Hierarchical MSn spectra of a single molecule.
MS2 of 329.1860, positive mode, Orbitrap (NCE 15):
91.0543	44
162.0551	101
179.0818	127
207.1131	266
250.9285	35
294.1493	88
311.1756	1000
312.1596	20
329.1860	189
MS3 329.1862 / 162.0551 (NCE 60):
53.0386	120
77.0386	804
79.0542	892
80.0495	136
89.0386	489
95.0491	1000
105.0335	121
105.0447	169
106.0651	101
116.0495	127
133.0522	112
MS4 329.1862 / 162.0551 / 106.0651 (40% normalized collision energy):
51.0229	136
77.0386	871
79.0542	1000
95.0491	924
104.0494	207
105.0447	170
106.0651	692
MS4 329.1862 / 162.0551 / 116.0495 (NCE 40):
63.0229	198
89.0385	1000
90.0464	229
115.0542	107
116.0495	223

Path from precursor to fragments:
C19H25N2O3+, minus C10H17NO gives C9H8NO2+, minus C2O2 gives C7H8N+
C19H25N2O3+, minus C10H17NO gives C9H8NO2+, minus CH2O2 gives C8H6N+
What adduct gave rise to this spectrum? [M+H]+
Which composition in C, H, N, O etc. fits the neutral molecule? C19H24N2O3
Which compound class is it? Benzene and substituted derivatives / Benzoic acids and derivatives
Proposed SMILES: CC(CCc1ccccc1)NCC(O)c1ccc(O)c(C(N)=O)c1
Title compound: labetalol
